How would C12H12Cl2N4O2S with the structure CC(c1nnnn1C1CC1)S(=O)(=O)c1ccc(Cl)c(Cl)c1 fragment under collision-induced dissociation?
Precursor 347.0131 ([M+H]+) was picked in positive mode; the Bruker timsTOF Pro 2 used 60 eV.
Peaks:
strong (>30%): 94.065 111.000 [C6H4Cl+] 144.961 [C6H3Cl2+] 164.933 [C5H3Cl2S+] 192.928 [C6H3Cl2OS+]
medium (5-30%): 80.050 108.984 [C6H2Cl+] 172.967
